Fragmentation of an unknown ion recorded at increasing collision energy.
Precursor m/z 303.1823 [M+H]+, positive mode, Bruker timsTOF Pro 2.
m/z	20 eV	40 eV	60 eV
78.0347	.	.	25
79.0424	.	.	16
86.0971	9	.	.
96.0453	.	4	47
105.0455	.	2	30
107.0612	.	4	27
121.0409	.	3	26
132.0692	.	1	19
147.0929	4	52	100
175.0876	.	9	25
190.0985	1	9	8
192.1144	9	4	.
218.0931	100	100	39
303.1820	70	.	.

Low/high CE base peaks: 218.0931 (C11H12N3O2+) / 147.0929 (C9H11N2+).
{"fragments": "218.0931 C11H12N3O2+; 175.0876 C10H11N2O+; 147.0929 C9H11N2+; 132.0692 C8H8N2+; 121.0409 C6H5N2O+; 107.0612 C6H7N2+; 105.0455 C6H5N2+; 96.0453 C5H6NO+", "formula": "C16H22N4O2", "smiles": "CN(CC1CC1)C(=O)NC1CCCN(c2cccnc2)C1=O", "name": "3-(cyclopropylmethyl)-3-methyl-1-[2-oxo-1-(pyridin-3-yl)piperidin-3-yl]urea"}
